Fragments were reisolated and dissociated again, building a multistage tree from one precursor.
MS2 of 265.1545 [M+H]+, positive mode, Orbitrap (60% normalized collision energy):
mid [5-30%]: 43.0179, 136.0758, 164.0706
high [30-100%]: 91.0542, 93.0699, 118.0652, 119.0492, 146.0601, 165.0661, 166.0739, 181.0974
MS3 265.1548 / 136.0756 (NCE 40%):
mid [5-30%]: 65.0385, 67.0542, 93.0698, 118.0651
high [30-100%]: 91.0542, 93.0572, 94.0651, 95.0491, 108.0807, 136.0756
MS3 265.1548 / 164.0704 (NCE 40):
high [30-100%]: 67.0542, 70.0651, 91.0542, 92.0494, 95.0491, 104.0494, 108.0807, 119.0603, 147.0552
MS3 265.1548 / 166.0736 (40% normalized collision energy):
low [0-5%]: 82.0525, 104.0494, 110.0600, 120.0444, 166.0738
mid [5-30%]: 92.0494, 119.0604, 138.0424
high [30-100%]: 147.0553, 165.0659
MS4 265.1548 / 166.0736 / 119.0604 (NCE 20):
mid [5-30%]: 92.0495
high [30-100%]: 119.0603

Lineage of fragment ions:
C14H21N2O3+, minus C6H11NO2 gives C8H10NO+
C14H21N2O3+, minus C5H11NO gives C9H10NO2+
C14H21N2O3+, minus C6H11O gives C8H10N2O2+, minus CH3O2 gives C7H7N2+
Q: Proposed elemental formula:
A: C14H20N2O3
Q: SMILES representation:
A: CC(C)c1cc(C(=O)NC2(C)CCOC2)cc(=O)[nH]1
